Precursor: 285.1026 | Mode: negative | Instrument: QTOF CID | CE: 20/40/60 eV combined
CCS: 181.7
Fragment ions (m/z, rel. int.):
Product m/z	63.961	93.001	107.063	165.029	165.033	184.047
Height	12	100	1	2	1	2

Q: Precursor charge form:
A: [M-H]-
Q: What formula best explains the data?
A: C11H18N4O3S
Q: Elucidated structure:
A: CCS(=O)(=O)NCC(=O)N1CCCC1c1ccn[nH]1
